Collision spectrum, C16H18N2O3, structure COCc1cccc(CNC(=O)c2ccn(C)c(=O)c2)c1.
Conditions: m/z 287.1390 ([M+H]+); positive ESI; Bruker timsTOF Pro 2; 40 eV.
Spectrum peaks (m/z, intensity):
+++ (above 30% of base peak):
198.092, 136.040, 108.046, 105.071
++ (5-30%):
197.084, 170.097, 141.071, 80.051
